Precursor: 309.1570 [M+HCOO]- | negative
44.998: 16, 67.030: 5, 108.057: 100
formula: C13H20N4O2
precursor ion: C14H21N4O4-
fragments: 108.057 C5H6N3-, 67.030 C3H3N2-
smiles: Cc1nccc(NC(=O)NC(C)C2CCOCC2)n1
instrument: Orbitrap ID-X
collision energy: NCE 60%
